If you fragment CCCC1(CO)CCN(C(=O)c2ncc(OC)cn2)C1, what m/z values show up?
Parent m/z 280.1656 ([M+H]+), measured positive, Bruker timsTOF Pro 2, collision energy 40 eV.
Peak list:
82.0298 6 C4H4NO+
109.0401 100 C5H5N2O+
126.1283 4 C8H16N+
127.0505 5
137.0352 28 C6H5N2O2+
280.1667 2 C14H22N3O3+
CCS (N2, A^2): 162.3
